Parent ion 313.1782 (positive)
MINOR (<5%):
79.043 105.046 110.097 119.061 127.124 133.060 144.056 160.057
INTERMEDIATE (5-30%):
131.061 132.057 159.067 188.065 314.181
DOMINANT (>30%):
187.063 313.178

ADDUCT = [M+H]+
FORMULA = C16H20N6O
FRAGMENTS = 187.063 C9H7N4O+; 159.067 C8H7N4+; 131.061 C8H7N2+; 105.046 C6H5N2+; 79.043 C5H5N+
RDBE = 10
SMILES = NC1CN(C(=O)Nc2cnn(-c3ccncc3)c2)CC12CCC2
INSTRUMENT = Bruker timsTOF Pro 2
COLLISION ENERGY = 20/40/60 eV combined
CCS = 187.0
